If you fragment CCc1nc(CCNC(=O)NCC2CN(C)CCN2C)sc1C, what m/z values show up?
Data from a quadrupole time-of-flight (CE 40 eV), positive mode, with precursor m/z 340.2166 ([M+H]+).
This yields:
Minor (<5%): 70.065 [C4H8N+], 82.065 [C5H8N+]. Moderate (5-30%): 84.081 [C5H10N+], 112.100 [C6H12N2+], 113.072 [C5H9N2O+], 125.108 [C7H13N2+], 127.124 [C7H15N2+], 142.069 [C7H12NS+], 154.069 [C8H12NS+], 171.096 [C8H15N2S+], 197.075 [C9H13N2OS+]. Major (>30%): 170.129 [C8H16N3O+].
Ion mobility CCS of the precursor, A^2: 183.5
